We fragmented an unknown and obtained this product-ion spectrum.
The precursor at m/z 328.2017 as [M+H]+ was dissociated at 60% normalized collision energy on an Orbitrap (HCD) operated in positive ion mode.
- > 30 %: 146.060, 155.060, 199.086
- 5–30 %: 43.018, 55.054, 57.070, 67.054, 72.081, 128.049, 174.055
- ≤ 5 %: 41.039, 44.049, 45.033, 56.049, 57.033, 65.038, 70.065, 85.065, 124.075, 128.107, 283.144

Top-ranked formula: C19H25N3O2. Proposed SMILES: c1cc(C(=O)N(CCN(C)C)C2CCOCC2)nc2ccccc12.
